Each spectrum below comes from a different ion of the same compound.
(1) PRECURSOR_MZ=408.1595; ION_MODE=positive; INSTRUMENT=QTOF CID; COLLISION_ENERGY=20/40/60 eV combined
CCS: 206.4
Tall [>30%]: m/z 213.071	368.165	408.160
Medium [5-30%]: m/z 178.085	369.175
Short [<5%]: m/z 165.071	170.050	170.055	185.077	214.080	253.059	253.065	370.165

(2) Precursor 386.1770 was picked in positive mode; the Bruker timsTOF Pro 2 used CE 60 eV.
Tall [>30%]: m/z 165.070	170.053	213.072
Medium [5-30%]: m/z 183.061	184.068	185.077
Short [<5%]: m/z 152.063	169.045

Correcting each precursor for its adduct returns 385.1703 from 408.1595 as [M+Na]+; 385.1697 from 386.1770 as [M+H]+.
FORMULA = C22H24FNO4
FRAGMENTS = from the [M+Na]+ precursor, 369.175 C22H24FNO3+; 368.165 C22H23FNO3+; 213.071 C14H10FO+; 178.085 C8H13NNaO2+
SMILES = Cc1ccc(-c2ccc(C(=O)N(CCC(=O)O)C3CCOCC3)c(F)c2)cc1
